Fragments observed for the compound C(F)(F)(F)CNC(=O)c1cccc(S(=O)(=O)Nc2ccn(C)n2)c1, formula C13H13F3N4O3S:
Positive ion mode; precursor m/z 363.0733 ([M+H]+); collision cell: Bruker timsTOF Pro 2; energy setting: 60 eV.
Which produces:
+ up to 5%: 104.0257 / 124.0515 / 129.0456 / 143.0609 / 145.0761 / 157.0640 / 170.0727. ++ 5 to 30%: 69.0455 [C3H5N2+] / 131.0612 / 157.0398. +++ over 30%: 96.0561 [C4H6N3+] / 97.0638.
